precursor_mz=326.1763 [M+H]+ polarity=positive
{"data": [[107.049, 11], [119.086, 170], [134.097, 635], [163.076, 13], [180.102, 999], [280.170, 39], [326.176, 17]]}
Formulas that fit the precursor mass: C11H25FN5O3P (+3.4 ppm), C20H23NO3 (+3.8 ppm), C10H21F2N7O3 (+5.0 ppm), C17H25ClFN3 (-9.5 ppm), C13H28FN3OS2 (+10.0 ppm); 28 CHNOPSFCl formulas within 10 ppm. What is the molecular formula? C20H23NO3. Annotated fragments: 280.170 C19H22NO+; 180.102 C10H14NO2+; 134.097 C9H12N+; 119.086 C9H11+. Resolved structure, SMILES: CCc1ccc(CC(=O)NC(C)(Cc2ccccc2)C(=O)O)cc1. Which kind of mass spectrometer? Bruker timsTOF Pro 2. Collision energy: 20 eV. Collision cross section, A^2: 175.1.
